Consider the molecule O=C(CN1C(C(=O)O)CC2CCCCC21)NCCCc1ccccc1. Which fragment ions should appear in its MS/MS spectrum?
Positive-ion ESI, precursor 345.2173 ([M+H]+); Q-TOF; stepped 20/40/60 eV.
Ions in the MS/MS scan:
BEGIN PEAKS
	79.0554: 3
	81.0710: 5
	88.0406: 5
	91.0553: 5
	95.0865: 3
	109.1020: 8
	136.1130: 22
	154.1235: 6
	182.1185: 71
	219.1501: 13
	299.2126: 60
	345.2181: 100
END PEAKS
CCS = 181.4
